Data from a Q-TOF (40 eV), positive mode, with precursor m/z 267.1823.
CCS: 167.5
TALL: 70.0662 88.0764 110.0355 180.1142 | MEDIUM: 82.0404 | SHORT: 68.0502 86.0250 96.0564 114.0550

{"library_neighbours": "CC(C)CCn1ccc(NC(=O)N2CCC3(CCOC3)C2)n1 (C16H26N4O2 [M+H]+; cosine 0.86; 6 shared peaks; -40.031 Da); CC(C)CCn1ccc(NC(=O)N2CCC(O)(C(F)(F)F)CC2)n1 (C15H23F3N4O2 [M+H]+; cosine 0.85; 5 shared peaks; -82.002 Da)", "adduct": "[M+H]+", "neutral_mass": "266.1743", "candidate_formulas": "C13H22N4O2 (+2.8 ppm), C8H23ClN8 (+6.0 ppm), C12H26O6 (+7.8 ppm); 7 CHNOPSFCl formulas within 10 ppm", "formula": "C13H22N4O2", "diagnostic_ions": "70.0662 = pyrrolinium (proline/pyrrolidine immonium)", "smiles": "CC(C)CCn1ccc(NC(=O)N2CCC(O)C2)n1", "name": "3-hydroxy-N-[1-(3-methylbutyl)-1H-pyrazol-3-yl]pyrrolidine-1-carboxamide"}
